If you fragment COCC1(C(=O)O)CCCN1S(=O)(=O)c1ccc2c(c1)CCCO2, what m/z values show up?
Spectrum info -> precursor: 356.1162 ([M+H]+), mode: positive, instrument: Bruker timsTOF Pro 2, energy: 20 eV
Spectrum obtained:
strong (>30%): 114.092 [C6H12NO+] 310.111 [C15H20NO4S+]
medium (5-30%): 128.071 [C6H10NO2+] 197.028 [C9H9O3S+]
weak (<5%): 82.065 [C5H8N+]
CCS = 174.3
